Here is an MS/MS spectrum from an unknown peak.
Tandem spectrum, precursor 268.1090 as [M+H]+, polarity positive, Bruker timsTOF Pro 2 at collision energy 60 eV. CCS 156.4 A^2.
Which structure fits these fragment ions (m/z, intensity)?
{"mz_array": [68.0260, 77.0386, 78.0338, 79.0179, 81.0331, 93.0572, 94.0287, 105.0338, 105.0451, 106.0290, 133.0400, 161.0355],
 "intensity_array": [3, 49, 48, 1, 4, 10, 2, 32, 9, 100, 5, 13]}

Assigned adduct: [M+H]+. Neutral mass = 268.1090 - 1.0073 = 267.1017 Da.
Only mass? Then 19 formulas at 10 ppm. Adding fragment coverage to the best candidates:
C8H13N9S +1.0 ppm, 100%
C15H13N3O2 +3.5 ppm, 100%
C10H14ClN7 +6.7 ppm, 100%
Spectrum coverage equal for C15H13N3O2 and C8H13N9S. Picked C15H13N3O2, +3.5 ppm, RDBE 11.
Top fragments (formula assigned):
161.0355 C8H5N2O2+, loss of C7H9N
105.0451 C6H5N2+, loss of C9H9NO2
105.0338 C7H5O+, loss of C8H9N3O
93.0572 C6H7N+, loss of C9H7N2O2
77.0386 C6H5+, loss of C9H9N3O2; phenyl
The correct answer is 5-(furan-2-yl)-N-methyl-N-phenyl-1H-pyrazole-3-carboxamide, C15H13N3O2, SMILES CN(C(=O)c1cc(-c2ccco2)[nH]n1)c1ccccc1.
